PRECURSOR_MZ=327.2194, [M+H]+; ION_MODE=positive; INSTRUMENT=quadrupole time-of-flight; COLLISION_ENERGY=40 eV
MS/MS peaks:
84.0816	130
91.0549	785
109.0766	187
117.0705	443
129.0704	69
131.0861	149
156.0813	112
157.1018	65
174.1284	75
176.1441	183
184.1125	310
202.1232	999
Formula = C19H26N4O
Diagnostic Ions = 91.0549 = benzyl/tropylium; 84.0816 = tetrahydropyridinium (piperidine type)
Smiles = C(CNC(=O)N1CCCCC1Cc1ccccc1)c1cnn(C)c1
